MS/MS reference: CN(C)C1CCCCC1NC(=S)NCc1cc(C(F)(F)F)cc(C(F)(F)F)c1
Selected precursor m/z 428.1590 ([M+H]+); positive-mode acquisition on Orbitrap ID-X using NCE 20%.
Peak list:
98.096	26
126.127	39
143.154	999
185.110	53
383.101	394
428.159	574
